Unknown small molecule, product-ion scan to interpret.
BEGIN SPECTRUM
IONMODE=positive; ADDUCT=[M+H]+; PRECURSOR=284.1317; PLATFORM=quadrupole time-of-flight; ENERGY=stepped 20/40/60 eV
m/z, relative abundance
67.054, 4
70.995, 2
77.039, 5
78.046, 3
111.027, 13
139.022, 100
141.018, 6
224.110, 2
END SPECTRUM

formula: C14H21NO3S
smiles: COC(=O)C(NC(=O)c1cc(C)sc1C)C(C)(C)C
